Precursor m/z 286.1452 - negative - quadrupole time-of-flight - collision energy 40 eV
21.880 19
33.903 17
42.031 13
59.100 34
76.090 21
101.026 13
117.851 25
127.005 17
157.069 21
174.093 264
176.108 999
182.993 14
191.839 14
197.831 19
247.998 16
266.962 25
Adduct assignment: [M-H]-
neutral_monoisotopic_mass: 287.1521
Candidate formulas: C17H21NO3 (+1.2 ppm), C7H19F2N7O3 (+2.6 ppm), C12H22ClN5O (+4.1 ppm), C11H22N5O2P (+4.8 ppm); 16 CHNOPSFCl formulas within 10 ppm
Determine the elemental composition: C17H21NO3
Which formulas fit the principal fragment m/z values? 176.108 C11H14NO-, 174.093 C11H12NO-
Key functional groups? carboxylic acid; amide; pyrrolidine
Inferred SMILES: CC12CN(C(=O)C3(C(=O)O)CC=CC3)CC1C1C=CC2C1
